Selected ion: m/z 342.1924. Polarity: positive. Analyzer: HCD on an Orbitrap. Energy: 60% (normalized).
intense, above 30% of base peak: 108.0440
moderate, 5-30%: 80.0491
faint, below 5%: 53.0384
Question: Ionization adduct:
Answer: [M+H]+
Question: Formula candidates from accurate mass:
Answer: C18H23N5O2 (-0.2 ppm), C15H24FN5O3 (-3.5 ppm), C15H29F2NO3S (+4.4 ppm); 16 CHNOPSFCl formulas within 5 ppm
Question: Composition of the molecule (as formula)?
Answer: C18H23N5O2
Question: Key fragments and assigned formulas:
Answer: 108.0440 C6H6NO+; 80.0491 C5H6N+; 53.0384 C4H5+
Question: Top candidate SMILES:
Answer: CCCOc1ccc(CN2CCN(C(=O)c3cnccn3)CC2)cn1
Question: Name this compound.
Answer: 2-{4-[(6-PROPOXYPYRIDIN-3-YL)METHYL]PIPERAZINE-1-CARBONYL}PYRAZINE
